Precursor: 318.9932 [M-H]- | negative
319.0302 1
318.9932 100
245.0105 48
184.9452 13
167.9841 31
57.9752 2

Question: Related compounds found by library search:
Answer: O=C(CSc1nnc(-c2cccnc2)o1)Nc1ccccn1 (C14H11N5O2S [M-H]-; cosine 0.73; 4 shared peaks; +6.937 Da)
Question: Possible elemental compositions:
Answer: C8H10ClN6O2PS (-2.3 ppm), C10H7F3N4OS2 (-2.7 ppm), C10H13ClF3O2PS (-3.0 ppm), C17H5ClF4 (-3.5 ppm), C8H7ClFN6O3P (+4.7 ppm); 46 CHNOPSFCl formulas within 5 ppm
Question: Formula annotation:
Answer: C10H7F3N4OS2
Question: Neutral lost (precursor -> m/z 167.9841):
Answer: C7H5NOS
Question: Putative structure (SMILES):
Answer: O=C(CSc1ccccn1)Nc1nnc(C(F)(F)F)s1
Question: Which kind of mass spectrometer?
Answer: Orbitrap ID-X
Question: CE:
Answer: NCE 20%
